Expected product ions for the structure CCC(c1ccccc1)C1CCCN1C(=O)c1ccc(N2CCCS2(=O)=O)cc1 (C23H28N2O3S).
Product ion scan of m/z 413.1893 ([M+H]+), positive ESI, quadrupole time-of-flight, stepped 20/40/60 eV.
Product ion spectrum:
strong (>30%): 132.0451 224.0382 413.1904
medium (5-30%): 91.0546 226.0354
weak (<5%): 104.0497 131.0816
Ion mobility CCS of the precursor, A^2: 203.4
